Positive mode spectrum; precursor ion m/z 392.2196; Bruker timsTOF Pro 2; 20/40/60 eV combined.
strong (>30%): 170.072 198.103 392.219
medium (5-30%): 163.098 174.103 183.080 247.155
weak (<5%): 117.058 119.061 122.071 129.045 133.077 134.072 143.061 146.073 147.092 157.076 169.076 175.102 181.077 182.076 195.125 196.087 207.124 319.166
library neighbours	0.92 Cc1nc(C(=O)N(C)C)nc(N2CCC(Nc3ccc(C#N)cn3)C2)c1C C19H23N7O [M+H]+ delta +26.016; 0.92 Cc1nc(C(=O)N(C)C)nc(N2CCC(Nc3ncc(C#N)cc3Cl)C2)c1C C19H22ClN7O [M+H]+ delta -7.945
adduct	[M+H]+
candidate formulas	C15H30ClF4N5 (-0.7 ppm), C21H25N7O (+0.7 ppm), C12H31ClFN7O4 (+3.4 ppm); 57 CHNOPSFCl formulas within 10 ppm
formula	C21H25N7O
smiles	Cc1nc(C(=O)N(C)C)nc(N2CCC(Nc3nccc4ccncc34)C2)c1C
